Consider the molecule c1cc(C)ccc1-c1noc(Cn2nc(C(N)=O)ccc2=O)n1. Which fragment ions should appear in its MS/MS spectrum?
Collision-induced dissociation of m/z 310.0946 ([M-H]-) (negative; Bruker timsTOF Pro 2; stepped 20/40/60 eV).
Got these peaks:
- 30-100%: 82.0294 95.0253 107.0244 125.0368 186.0665
- 5-30%: 108.0081 122.0365 224.0828
